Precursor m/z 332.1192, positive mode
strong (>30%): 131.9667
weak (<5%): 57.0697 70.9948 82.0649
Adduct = [M+H]+
Formula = C14H22ClN3O2S
Precursor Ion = C14H23ClN3O2S+
Fragments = 131.9667 C4H3ClNS+, 82.0649 C5H8N+, 57.0697 C4H9+
Rdbe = 5
Groups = tertiary amine, carbamate, piperidine, thiazole, aryl chloride
Smiles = CC(C)(C)OC(=O)NC1CCN(Cc2cnc(Cl)s2)CC1
Instrument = Orbitrap ID-X
Collision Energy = NCE 60
